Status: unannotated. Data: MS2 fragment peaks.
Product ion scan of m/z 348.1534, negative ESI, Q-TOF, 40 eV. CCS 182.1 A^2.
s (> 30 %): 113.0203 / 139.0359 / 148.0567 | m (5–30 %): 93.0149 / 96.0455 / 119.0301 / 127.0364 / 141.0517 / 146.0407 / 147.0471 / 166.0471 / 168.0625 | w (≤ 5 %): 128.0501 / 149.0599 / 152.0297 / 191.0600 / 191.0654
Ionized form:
[M-H]-
Q: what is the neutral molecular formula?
C18H21F2N3O2
Connectivity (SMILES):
CCC(NC(=O)N1CCc2c(F)ccc(F)c2C1)c1c(C)noc1C
Annotated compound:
N-[1-(3,5-dimethyl-1,2-oxazol-4-yl)propyl]-5,8-difluoro-1,2,3,4-tetrahydroisoquinoline-2-carboxamide
